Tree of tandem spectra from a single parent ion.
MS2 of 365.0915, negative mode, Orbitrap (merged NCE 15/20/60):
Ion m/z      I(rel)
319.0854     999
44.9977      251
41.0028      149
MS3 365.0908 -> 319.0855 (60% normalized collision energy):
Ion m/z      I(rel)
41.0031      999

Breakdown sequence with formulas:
C17H18ClN2O5- -(CH2O2)-> C16H16ClN2O3-
{"adduct": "[M+HCOO]-", "formula": "C16H17ClN2O3", "smiles": "CC1(NC(=O)c2cc(-c3cccc(Cl)c3)no2)CCOCC1"}
